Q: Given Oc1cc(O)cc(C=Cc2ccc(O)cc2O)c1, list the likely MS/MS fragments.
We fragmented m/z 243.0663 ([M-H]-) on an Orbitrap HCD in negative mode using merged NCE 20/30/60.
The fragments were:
41.0029 20
115.0549 6
157.0656 12
159.0450 12
175.0763 47
181.0658 7
199.0762 35
201.0555 13
225.0553 24
243.0655 100
